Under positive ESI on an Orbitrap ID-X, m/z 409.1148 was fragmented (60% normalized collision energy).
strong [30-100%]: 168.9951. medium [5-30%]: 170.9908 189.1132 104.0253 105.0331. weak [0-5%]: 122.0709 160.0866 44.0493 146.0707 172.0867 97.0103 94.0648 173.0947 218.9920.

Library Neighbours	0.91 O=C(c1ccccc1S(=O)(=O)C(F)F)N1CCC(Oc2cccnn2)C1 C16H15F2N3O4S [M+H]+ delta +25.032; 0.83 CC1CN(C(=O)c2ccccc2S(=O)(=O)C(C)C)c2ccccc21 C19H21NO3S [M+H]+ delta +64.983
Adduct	[M+H]+
Neutral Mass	408.1068
Formula	C18H18F2N4O3S
Diagnostic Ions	105.0331 = benzoyl
Smiles	C(F)(F)S(=O)(=O)c1ccccc1C(=O)N1CC2CN(c3cnccn3)CC2C1
